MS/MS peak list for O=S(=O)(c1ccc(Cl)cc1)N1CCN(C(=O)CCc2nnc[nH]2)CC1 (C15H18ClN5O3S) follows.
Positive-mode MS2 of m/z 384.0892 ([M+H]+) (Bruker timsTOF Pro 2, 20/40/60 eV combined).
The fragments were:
ABUNDANT, >30%: m/z 96.0560 [C4H6N3+]; 124.0510 [C5H6N3O+]; 261.0465 [C10H14ClN2O2S+]; 384.0898 [C15H19ClN5O3S+]
LESS ABUNDANT, 5-30%: m/z 85.0763 [C4H9N2+]
LOW ABUNDANCE, <5%: m/z 86.0840 [C4H10N2+]
Collision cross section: 183.1
